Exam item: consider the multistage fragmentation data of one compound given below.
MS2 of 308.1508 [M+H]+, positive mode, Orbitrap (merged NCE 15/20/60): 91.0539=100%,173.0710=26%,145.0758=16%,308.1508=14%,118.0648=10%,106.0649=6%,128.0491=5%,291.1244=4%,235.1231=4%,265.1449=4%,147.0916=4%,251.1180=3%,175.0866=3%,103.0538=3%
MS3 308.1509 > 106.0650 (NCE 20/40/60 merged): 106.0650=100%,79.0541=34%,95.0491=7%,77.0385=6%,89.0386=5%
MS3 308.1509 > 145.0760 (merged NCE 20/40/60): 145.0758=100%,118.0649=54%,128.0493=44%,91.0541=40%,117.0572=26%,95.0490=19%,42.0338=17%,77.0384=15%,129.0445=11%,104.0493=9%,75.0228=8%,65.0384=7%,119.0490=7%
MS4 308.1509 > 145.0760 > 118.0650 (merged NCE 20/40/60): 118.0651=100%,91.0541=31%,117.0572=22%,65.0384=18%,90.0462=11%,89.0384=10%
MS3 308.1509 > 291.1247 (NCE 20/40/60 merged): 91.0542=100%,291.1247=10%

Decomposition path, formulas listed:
C17H18N5O+ -(C10H10N4O)-> C7H8N+
C17H18N5O+ -(H3N)-> C17H15N4O+
Q: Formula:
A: C17H17N5O
Q: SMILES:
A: Nc1c(C(=O)NCc2ccccc2)nnn1Cc1ccccc1
Q: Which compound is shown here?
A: 5-Amino-N,1-dibenzyl-1H-1,2,3-triazole-4-carboxamide
